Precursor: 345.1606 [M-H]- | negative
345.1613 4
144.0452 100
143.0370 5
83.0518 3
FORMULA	C22H22N2O2
GROUPS	amide; benzene ring; pyridine
SMILES	O=C(c1cc2ccccc2c(=O)[nH]1)N1CCCC(c2ccccc2)CC1
INSTRUMENT	Bruker timsTOF Pro 2
COLLISION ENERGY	40 eV
CCS	186.0
